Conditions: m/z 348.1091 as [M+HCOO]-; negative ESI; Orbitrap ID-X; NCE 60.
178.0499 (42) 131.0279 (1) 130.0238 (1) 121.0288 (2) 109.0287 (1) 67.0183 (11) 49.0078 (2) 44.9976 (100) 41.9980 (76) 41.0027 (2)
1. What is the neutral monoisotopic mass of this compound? 303.1107
2. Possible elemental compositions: C16H17NO5 (+0.7 ppm), C7H19F2N7S2 (-0.8 ppm), C9H23ClN3O4P (-1.9 ppm), C8H21N3O7S (+2.9 ppm); 18 CHNOPSFCl formulas within 5 ppm
3. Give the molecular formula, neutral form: C16H17NO5
4. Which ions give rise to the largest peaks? 67.0183 C4H3O-, 44.9976 CHO2-, 41.9980 CNO-
5. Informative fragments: 41.9980 = cyanate
6. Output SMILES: COC(=O)c1ccc(C(=O)NCCC(O)c2ccco2)cc1
